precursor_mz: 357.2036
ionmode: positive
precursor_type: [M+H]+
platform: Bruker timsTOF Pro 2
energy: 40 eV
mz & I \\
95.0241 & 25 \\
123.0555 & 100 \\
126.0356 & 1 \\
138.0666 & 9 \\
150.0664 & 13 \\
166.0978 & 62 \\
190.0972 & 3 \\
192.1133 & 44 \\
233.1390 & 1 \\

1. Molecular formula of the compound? C18H24N6O2
2. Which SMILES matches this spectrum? CCn1cc(C(=O)N2CCOC(c3ccnc(N4CCCC4)n3)C2)cn1
